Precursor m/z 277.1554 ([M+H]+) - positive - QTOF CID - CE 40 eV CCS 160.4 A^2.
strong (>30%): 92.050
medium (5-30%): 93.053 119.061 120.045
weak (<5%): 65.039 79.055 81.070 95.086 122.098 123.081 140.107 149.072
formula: C15H20N2O3
smiles: Cc1cccc(C(=O)N2CCCCC2CCC(=O)O)n1
